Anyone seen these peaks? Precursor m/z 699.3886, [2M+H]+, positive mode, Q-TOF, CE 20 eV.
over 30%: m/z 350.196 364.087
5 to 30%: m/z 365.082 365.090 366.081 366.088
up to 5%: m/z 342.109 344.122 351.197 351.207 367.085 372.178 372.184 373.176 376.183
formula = C20H23N5O
fragments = 350.196 C20H24N5O+
